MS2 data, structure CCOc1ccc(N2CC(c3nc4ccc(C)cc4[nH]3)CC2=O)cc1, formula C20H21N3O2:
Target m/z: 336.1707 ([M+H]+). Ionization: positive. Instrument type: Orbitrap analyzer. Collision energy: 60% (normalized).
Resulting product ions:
94.0409 (5) | 95.0487 (2) | 122.0596 (91) | 145.0756 (21) | 150.0909 (100) | 159.0913 (7) | 187.0863 (21)
